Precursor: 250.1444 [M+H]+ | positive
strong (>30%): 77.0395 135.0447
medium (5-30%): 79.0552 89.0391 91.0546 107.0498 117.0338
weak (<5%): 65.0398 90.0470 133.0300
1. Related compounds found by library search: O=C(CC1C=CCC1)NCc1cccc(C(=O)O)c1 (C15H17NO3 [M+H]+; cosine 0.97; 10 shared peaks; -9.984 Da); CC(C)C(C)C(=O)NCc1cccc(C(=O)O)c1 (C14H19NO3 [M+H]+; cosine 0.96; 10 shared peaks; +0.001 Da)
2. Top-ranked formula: C14H19NO3
3. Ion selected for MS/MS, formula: C14H20NO3+
4. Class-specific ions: 91.0546 = benzyl/tropylium; 77.0395 = phenyl
5. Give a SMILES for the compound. CC1CN(Cc2cccc(C(=O)O)c2)CCCO1
6. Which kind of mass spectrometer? Bruker timsTOF Pro 2
7. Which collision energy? 60 eV
8. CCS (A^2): 159.0
